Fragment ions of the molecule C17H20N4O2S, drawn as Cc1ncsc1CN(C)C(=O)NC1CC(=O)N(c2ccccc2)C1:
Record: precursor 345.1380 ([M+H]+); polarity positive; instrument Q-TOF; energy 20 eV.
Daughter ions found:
x=100.022 y=6
x=112.022 y=9
x=160.076 y=100
x=177.103 y=3
x=186.070 y=30
x=203.082 y=6
x=234.124 y=4
x=246.124 y=10
x=288.117 y=2
x=345.139 y=31
Collision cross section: 172.2
